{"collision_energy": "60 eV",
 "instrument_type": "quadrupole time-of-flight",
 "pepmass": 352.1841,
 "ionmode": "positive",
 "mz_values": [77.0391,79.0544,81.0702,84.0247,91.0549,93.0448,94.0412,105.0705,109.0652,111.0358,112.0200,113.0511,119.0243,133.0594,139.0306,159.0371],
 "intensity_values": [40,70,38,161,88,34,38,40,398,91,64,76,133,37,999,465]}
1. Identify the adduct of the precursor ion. [M+H]+
2. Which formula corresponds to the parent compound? C18H23F2N3O2
3. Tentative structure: CCc1ccc(C2CCCCCN2C(=O)c2ccnn2CC(F)F)o1
